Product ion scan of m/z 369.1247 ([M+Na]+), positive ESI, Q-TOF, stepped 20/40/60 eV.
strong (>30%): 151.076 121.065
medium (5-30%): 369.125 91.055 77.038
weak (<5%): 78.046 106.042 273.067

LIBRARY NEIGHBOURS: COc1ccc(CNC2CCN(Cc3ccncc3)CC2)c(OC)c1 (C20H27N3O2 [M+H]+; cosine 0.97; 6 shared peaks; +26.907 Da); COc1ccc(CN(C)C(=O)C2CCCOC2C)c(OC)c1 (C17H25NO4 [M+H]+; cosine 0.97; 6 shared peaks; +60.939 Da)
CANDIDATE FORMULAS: C18H22N2O3S (+1.1 ppm), C15H20F6O2 (-3.7 ppm), C10H18F4N6O3 (-6.3 ppm), C9H21F2N6O4P (+7.2 ppm); 77 CHNOPSFCl formulas within 10 ppm
FORMULA: C18H22N2O3S
FRAGMENTS: 151.076 C9H11O2+, 121.065 C8H9O+, 91.055 C7H7+
NAME: 2-cyclobutyl-N-[(2,4-dimethoxyphenyl)methyl]-N-(1,3-thiazol-2-yl)acetamide
SMILES: O(C)c1ccc(CN(C(=O)CC2CCC2)c2nccs2)c(OC)c1
